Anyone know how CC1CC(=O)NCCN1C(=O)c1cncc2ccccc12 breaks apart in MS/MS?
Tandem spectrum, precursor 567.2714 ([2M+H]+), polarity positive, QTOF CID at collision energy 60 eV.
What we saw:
[128.0500, 17], [156.0446, 100], [174.0542, 15], [199.0850, 17], [214.0965, 7], [216.1141, 9], [284.1380, 16]
Ion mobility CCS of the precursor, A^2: 221.5
